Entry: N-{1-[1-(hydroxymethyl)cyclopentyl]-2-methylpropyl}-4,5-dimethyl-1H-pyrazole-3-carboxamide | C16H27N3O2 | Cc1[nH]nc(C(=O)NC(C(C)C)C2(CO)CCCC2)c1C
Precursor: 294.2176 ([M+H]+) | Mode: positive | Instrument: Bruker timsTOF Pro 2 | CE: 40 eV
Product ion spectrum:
Strong (>30%):
123.0557
Medium (5-30%):
81.0704 95.0858
Weak (<5%):
79.0548 154.1597
Collision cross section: 169.9
